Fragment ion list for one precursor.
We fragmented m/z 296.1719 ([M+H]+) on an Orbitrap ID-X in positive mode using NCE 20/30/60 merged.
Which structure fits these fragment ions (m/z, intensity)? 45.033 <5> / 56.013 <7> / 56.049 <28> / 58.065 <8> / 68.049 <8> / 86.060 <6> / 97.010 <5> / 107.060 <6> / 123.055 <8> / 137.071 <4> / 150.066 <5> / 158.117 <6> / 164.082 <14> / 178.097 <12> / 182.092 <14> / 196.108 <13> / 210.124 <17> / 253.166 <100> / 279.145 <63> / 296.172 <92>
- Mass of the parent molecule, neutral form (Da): 295.1644
- Proposed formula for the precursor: C13H22N5O3+
- For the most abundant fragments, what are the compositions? 279.145 C13H19N4O3+, 253.166 C12H21N4O2+, 210.124 C10H16N3O2+, 182.092 C8H12N3O2+, 56.049 C3H6N+
- Deduce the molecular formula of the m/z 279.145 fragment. C13H19N4O3+
- What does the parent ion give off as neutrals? H3N (ammonia) to 279.145, CHNO (isocyanic acid) to 253.166
- Composition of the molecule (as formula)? C13H21N5O3
- how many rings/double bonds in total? 6
- Assigned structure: COCc1nc(OC)cc(N2CCCN(C(N)=O)CC2)n1
